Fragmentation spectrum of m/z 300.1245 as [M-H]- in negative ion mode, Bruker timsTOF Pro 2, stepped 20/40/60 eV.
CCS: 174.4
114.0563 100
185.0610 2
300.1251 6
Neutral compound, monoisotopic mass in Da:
301.1314
Candidate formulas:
C17H19NO4 (+1.2 ppm), C15H24FNS2 (-5.5 ppm), C12H19F4NO3 (+5.5 ppm); 32 CHNOPSFCl formulas within 10 ppm
Formula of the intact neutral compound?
C17H19NO4
Annotated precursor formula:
C17H18NO4-
Give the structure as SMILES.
CCc1oc2ccccc2c1CC(=O)N1CCCC1C(=O)O
